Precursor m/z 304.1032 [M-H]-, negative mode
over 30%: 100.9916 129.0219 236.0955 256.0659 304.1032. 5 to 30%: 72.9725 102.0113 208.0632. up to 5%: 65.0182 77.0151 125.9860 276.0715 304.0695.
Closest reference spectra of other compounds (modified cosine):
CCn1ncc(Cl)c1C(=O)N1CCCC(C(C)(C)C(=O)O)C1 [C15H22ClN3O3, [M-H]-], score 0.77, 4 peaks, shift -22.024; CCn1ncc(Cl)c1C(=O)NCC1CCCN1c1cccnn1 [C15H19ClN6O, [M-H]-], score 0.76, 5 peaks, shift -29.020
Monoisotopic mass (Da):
305.1106
Candidate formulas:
C13H18ClF2N3O (-0.6 ppm), C10H18F3NO6 (+6.1 ppm), C12H23Cl2F2NO (-6.6 ppm); 36 CHNOPSFCl formulas within 10 ppm
Elemental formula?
C13H18ClF2N3O
Any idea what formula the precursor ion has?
C13H17ClF2N3O-
Groups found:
amide, pyrazole, aryl chloride
Structure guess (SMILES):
CCn1ncc(Cl)c1C(=O)NC1(C(F)F)CCCCC1
Instrument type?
Bruker timsTOF Pro 2
CE:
stepped 20/40/60 eV
Collision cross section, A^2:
162.5
